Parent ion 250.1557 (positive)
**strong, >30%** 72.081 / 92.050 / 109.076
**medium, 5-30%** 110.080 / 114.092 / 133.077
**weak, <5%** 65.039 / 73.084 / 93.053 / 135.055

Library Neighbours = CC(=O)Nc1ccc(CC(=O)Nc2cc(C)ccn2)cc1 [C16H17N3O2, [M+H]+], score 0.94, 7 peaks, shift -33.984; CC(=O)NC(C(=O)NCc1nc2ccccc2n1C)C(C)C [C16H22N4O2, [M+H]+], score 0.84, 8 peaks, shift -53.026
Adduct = [M+H]+
Formula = C13H19N3O2
Fragments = 109.076 C6H9N2+; 92.050 C6H6N+; 72.081 C4H10N+
Smiles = CC(=O)NC(C(=O)Nc1cccc(C)n1)C(C)C
Instrument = Bruker timsTOF Pro 2
Collision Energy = 40 eV
Ccs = 157.7
